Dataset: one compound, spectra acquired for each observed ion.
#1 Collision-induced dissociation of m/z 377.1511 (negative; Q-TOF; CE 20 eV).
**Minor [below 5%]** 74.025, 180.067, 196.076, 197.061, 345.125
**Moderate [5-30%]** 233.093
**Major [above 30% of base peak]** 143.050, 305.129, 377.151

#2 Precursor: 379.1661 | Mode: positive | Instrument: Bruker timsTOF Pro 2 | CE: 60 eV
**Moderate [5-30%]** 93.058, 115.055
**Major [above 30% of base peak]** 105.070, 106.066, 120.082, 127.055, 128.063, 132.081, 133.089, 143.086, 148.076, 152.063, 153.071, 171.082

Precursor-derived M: 378.1584 from 377.1511 as [M-H]-; 378.1588 from 379.1661 as [M+H]+.
Question: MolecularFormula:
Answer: C22H22N2O4
Question: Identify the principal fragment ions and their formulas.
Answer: from the [M-H]- precursor, 305.129 C19H17N2O2-; 233.093 C12H13N2O3-; 143.050 C10H7O-
Question: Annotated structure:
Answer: c1cccc2cccc(OC(C)C(=O)Nc3ccc(CNC(=O)OC)cc3)c12
